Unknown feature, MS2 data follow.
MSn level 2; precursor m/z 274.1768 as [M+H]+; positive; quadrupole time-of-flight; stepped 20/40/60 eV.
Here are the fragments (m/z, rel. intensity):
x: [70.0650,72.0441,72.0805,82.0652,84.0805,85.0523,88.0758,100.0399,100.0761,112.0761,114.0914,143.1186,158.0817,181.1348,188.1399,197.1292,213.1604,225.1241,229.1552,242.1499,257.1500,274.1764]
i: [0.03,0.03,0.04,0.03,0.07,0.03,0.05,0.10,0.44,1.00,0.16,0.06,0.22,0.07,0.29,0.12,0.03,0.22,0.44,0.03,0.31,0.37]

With [M+H]+ as the ion type, we get M = 274.1768 - 1.0073 = 273.1695.
10 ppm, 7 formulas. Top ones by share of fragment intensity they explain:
C12H23N3O4 +2.4 ppm, 94%
C13H19N7 -2.5 ppm, 14%
C15H22F3N -3.3 ppm, 5%
C10H20FN7O -6.6 ppm, 65%
C13H24FN3S +7.4 ppm, 13%
The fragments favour C12H23N3O4 (+2.4 ppm; RDBE 3).
Fragment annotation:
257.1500 C12H21N2O4+, loss of ammonia (H3N)
229.1552 C11H21N2O3+, loss of formamide (or NH3 + CO) (CH3NO)
225.1241 C11H17N2O3+, loss of CH7NO
197.1292 C10H17N2O2+, loss of C2H7NO2
188.1399 C8H18N3O2+, loss of C4H6O2
158.0817 C7H12NO3+, loss of C5H12N2O
114.0914 C6H12NO+, loss of C6H12N2O3
112.0761 C6H10NO+, loss of C6H14N2O3
100.0761 C5H10NO+, loss of C7H14N2O3; methylene-morpholinium
Record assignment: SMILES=COCCC(=O)N(CC(N)=O)CC1CN(C)CCO1; formula=C12H23N3O4
